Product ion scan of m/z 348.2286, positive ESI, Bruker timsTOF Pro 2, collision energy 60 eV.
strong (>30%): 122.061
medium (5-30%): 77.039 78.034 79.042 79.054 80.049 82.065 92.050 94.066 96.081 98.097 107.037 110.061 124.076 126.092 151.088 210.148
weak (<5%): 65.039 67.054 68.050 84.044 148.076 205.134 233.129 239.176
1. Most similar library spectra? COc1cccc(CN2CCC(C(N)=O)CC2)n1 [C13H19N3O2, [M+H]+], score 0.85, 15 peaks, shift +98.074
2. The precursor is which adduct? [M+H]+
3. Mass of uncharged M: 347.2209
4. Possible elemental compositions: C19H29N3O3 (+1.2 ppm), C17H34NO4P (-3.5 ppm), C19H32ClF2N (+6.3 ppm), C19H29F4N (-6.6 ppm), C16H33N3O3S (-8.5 ppm); 19 CHNOPSFCl formulas within 10 ppm
5. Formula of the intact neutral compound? C19H29N3O3
6. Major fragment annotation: 122.061 C7H8NO+; 110.061 C6H8NO+; 96.081 C6H10N+; 94.066 C6H8N+; 77.039 C6H5+
7. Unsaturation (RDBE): 7
8. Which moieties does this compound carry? amide; methoxy; tertiary amine; pyridine; piperidine; morpholine
9. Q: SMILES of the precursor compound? COc1cccc(CN2CCC(C(=O)N3CC(C)OC(C)C3)CC2)n1
